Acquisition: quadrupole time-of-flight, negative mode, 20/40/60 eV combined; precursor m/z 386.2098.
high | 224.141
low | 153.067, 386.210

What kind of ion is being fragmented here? [M-H]-. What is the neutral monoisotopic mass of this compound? 387.2158. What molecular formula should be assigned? C21H29N3O4. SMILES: Cc1ccc(C(CNC(=O)C2CCN(C(=O)N3CCCC3)CC2)C(=O)O)cc1.
